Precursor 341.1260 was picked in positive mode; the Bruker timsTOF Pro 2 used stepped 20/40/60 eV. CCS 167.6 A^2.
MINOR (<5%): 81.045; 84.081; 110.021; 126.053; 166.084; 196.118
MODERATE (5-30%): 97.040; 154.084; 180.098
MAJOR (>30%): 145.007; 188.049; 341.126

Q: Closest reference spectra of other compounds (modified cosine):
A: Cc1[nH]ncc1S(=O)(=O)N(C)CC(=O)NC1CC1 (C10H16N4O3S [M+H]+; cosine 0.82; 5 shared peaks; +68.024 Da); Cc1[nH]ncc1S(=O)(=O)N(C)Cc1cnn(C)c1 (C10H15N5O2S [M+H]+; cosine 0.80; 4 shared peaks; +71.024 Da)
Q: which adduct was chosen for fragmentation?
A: [M+H]+
Q: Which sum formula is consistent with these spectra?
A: C12H19F3N4O2S
Q: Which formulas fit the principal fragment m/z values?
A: 188.049 C6H10N3O2S+; 180.098 C8H13F3N+; 166.084 C7H11F3N+; 154.084 C6H11F3N+; 145.007 C4H5N2O2S+
Q: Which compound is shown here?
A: 2,2-dimethyl-1-[(1-methyl-1H-pyrazol-4-yl)sulfonyl]-4-(2,2,2-trifluoroethyl)piperazine
Q: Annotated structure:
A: Cn1cc(S(=O)(=O)N2CCN(CC(F)(F)F)CC2(C)C)cn1
